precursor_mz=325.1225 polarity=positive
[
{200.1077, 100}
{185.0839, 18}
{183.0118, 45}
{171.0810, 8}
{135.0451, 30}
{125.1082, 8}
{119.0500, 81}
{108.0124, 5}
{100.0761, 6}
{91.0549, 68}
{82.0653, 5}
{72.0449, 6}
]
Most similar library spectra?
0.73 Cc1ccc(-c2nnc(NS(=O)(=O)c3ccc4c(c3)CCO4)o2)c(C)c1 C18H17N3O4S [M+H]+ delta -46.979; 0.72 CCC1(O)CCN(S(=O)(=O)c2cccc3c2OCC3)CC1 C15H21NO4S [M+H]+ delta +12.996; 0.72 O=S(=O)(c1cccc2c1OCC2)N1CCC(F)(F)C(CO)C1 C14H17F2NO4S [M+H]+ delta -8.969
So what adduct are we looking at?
[M+H]+
Possible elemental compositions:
C9H19F3N2O7 (+2.4 ppm), C15H20N2O4S (+2.6 ppm), C11H19F2N4O3P (-3.3 ppm), C16H13FN6O (+5.4 ppm); 60 CHNOPSFCl formulas within 10 ppm
From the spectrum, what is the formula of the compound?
C15H20N2O4S
Annotate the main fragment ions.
183.0118 C8H7O3S+; 119.0500 C8H7O+; 91.0549 C7H7+
Sum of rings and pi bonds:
7
Which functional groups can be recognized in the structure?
amide, sulfonamide, benzene ring, pyrrolidine
Structure, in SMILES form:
c1ccc(S(=O)(=O)N2CCC(C(=O)N(C)C)C2)c2c1CCO2
Instrument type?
Bruker timsTOF Pro 2
Collision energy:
40 eV
CCS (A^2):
170.6
